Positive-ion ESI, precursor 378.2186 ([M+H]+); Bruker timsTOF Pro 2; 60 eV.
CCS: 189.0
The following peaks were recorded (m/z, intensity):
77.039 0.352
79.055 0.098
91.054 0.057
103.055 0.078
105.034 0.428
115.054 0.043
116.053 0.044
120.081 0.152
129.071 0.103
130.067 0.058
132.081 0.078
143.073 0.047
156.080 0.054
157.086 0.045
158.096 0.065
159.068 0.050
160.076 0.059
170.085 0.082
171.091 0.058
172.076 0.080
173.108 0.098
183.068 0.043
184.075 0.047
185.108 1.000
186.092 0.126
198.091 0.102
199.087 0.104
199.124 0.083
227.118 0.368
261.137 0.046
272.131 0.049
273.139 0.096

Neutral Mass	377.2103
Precursor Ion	C23H28N3O2+
Fragments	227.118 C14H15N2O+; 199.087 C12H11N2O+; 198.091 C13H12NO+; 186.092 C12H12NO+; 185.108 C12H13N2+; 129.071 C10H9+; 120.081 C8H10N+; 77.039 C6H5+
Diagnostic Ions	77.039 = phenyl
Formula	C23H27N3O2
Smiles	c1cccc(-c2cnc(CCCC(=O)Nc3cc(C)cc(CN(C)C)c3)o2)c1
Name	N-{3-[(dimethylamino)methyl]-5-methylphenyl}-4-(5-phenyl-1,3-oxazol-2-yl)butanamide
